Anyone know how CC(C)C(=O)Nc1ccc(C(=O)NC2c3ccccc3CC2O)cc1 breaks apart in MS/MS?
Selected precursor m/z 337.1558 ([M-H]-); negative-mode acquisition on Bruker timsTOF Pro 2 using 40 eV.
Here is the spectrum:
92.050	18	C6H6N-
93.034	10
118.031	3	C7H4NO-
146.061	4	C9H8NO-
161.034	16	C8H5N2O2-
161.084	28	C10H11NO-
162.093	100	C10H12NO-
205.093	7
205.099	15	C11H13N2O2-
249.094	4
249.106	11
250.104	3
291.149	10	C19H19N2O-
309.160	10	C19H21N2O2-
319.146	91	C20H19N2O2-
337.155	19	C20H21N2O3-
CCS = 217.6
